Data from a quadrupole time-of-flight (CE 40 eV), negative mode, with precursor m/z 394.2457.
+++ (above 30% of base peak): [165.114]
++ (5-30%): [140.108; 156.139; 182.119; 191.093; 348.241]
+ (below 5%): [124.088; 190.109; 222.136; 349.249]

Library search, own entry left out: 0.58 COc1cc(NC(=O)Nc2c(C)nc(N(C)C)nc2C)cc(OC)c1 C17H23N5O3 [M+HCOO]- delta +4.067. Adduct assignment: [M+HCOO]-. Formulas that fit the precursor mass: C18H31N5O2 (-0.8 ppm), C16H36N3O3P (-5.5 ppm), C16H30F3N5 (+6.2 ppm); 9 CHNOPSFCl formulas within 10 ppm. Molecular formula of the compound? C18H31N5O2. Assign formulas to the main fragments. 191.093 C9H11N4O-, 182.119 C10H16NO2-, 165.114 C8H13N4-. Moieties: alcohol; urea. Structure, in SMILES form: C1CCCC(C(C)(O)CNC(=O)NC2CCc3nc(CC)nn3C2)C1.
